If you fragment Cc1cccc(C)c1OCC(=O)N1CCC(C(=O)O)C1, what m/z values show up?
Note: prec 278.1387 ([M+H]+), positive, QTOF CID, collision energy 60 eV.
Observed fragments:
> 30 % at m/z 112.0764.
5–30 % at m/z 70.0658, 77.0388, 79.0541, 82.0647, 86.0603, 87.0311, 91.0544, 98.0602, 103.0533, 105.0701, 107.0496, 114.0558, 128.0716, 135.0812.
≤ 5 % at m/z 68.0499, 87.0438, 92.0619, 96.0450, 115.0544.
CCS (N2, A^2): 166.0
